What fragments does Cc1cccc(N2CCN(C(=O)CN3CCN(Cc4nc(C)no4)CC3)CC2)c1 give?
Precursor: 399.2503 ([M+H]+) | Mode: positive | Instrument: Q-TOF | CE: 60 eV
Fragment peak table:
High (over 30%): 98.084, 111.092
Mid (5 to 30%): 70.065, 82.065, 83.060, 96.068, 97.076, 113.108
Low (up to 5%): 84.081, 109.076, 173.108, 195.124
Collision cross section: 211.7
